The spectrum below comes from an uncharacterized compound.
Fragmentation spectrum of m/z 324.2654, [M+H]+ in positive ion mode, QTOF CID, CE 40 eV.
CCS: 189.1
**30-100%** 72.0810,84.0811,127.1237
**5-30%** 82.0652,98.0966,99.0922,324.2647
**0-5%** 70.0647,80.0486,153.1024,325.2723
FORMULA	C18H33N3O2
SMILES	CC(C)(C)OC1CC(CCNC(=O)N2CCN3CCC2CC3)C1
NAME	N-{2-[3-(tert-butoxy)cyclobutyl]ethyl}-1,4-diazabicyclo[3.2.2]nonane-4-carboxamide
